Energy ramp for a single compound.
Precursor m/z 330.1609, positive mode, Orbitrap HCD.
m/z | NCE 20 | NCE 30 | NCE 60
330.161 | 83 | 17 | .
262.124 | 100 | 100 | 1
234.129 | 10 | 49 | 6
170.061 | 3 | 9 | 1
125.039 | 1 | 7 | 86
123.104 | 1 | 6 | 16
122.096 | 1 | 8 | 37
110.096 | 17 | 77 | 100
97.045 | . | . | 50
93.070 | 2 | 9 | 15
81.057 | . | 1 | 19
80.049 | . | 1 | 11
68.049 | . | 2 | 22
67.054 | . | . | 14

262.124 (C15H17FNO2+) dominates at low energy and 110.096 (C7H12N+) at high energy.
Adduct	[M+H]+
Fragments	262.124 C15H17FNO2+, 234.129 C14H17FNO+, 125.039 C7H6FO+, 123.104 C8H13N+, 122.096 C8H12N+, 110.096 C7H12N+, 97.045 C6H6F+, 93.070 C7H9+
Formula	C18H20FN3O2
Smiles	O(CC(=O)N1C2CCC1CC(n1cccn1)C2)c1ccccc1F
